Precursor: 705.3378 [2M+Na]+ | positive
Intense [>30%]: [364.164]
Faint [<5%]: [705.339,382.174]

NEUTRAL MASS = 341.1739
FORMULA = C19H23N3O3
FRAGMENTS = 364.164 C19H23N3NaO3+
INSTRUMENT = Bruker timsTOF Pro 2
COLLISION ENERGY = 20/40/60 eV combined
CCS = 274.4
